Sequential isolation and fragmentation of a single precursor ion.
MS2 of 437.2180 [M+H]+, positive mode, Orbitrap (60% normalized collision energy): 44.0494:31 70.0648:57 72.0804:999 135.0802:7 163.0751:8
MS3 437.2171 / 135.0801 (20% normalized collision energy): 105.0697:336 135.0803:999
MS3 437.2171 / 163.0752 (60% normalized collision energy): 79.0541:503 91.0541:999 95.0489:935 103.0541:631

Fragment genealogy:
C24H29N4O4+, minus C15H18N4O3 gives C9H11O+
C24H29N4O4+, minus C14H18N4O2 gives C10H11O2+
- Anyone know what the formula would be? C24H28N4O4
- Translate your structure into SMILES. O(C)c1ccc2c(c1)CC(C(=O)Nc1ccc(-c3cn[nH]c3)cc1OCCN(C)C)CO2
- Substance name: chroman 1
